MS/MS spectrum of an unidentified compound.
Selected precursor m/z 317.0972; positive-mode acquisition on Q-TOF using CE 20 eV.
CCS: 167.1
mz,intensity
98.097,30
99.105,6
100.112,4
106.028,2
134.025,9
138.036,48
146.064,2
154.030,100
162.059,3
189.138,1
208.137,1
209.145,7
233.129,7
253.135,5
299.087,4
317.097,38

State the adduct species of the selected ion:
[M+H]+
What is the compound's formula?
C13H17FN2O4S
Structure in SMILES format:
c1(C(=O)O)cc(NS(=O)(=O)N2CCC(C)CC2)ccc1F
